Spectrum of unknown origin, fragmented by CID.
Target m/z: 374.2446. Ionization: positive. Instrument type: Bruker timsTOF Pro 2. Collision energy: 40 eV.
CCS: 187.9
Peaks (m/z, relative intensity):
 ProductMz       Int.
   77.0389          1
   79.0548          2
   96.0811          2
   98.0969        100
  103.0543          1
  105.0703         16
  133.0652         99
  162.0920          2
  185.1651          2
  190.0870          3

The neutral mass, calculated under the [M+H]+ assumption, is 374.2446 - 1.0073 = 373.2373 Da.
Formula: C21H31N3O3, +2.1 ppm, RDBE 8 (one of 29 candidates at 10 ppm).
Explaining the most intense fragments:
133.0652 C9H9O+, loss of C12H23N3O2
105.0703 C8H9+, loss of C13H23N3O3
98.0969 C6H12N+, loss of C15H20N2O3
Spectrum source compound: Cc1cc(C)cc(C(=O)NCC(=O)N2CCC(CN3CCOCC3)CC2)c1, C21H31N3O3.
